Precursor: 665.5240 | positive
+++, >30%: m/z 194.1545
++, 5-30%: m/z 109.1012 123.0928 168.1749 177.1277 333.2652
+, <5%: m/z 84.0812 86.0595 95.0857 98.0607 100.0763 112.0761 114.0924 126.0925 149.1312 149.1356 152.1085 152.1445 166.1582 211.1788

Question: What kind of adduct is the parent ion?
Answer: [2M+H]+
Question: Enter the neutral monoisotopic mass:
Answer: 332.2576
Question: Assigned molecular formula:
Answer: C19H32N4O
Question: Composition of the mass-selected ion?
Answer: C38H65N8O2+
Question: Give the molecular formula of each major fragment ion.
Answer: 333.2652 C19H33N4O+; 194.1545 C12H20NO+; 168.1749 C11H22N+; 123.0928 C7H11N2+; 109.1012 C8H13+
Question: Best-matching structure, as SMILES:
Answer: C1CCCCC12CCCN(C(=O)NC(C)Cc1cnn(C)c1)CC2
Question: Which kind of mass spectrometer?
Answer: Bruker timsTOF Pro 2
Question: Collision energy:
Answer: 60 eV
Question: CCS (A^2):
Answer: 266.2
